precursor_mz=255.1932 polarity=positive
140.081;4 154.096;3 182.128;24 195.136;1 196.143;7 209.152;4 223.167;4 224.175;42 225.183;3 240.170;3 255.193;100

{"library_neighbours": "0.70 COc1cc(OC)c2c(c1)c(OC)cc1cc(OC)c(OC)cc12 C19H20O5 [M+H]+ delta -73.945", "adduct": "[M+H]+", "neutral_mass": "254.1855", "formula": "C11H22N6O", "precursor_ion": "C11H23N6O+", "smiles": "CCCNc1nc(NCCC)nc(N(C)OC)n1", "instrument": "Orbitrap ID-X", "collision_energy": "NCE 20"}
